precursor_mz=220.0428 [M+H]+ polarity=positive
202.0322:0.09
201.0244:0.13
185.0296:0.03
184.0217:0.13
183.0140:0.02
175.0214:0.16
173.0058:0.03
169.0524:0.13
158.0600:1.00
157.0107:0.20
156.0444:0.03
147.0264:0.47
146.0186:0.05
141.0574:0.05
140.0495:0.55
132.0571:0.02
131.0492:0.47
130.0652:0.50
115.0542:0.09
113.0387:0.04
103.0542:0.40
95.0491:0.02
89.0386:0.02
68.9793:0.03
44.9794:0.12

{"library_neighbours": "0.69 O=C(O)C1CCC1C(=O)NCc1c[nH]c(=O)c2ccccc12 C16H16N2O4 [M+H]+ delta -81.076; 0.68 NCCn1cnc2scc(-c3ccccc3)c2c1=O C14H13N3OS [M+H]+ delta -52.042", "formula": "C11H9NO2S", "precursor_ion": "C11H10NO2S+", "smiles": "O=C(O)c1ncsc1Cc1ccccc1", "name": "5-benzyl-1,3-thiazole-4-carboxylic acid", "instrument": "Orbitrap ID-X", "collision_energy": "NCE 60"}
